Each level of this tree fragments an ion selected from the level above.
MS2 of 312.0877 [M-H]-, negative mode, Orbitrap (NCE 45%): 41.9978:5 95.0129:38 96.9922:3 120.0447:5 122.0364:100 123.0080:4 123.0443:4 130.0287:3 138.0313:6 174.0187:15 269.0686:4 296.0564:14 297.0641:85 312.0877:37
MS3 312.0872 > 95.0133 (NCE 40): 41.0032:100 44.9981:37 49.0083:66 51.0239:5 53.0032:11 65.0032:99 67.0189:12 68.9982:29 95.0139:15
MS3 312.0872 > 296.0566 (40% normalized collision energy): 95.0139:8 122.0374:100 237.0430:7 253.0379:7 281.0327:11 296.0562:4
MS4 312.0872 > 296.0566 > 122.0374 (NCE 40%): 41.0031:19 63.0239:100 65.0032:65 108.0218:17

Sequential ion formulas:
C17H14NO5- -(CH4)-> C16H10NO5- -(C9H4NO3)-> C7H6O2-
What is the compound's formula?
C17H15NO5
Resolved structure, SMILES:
COc1cc(OC)cc(C(=O)Nc2ccc3c(c2)COC3=O)c1
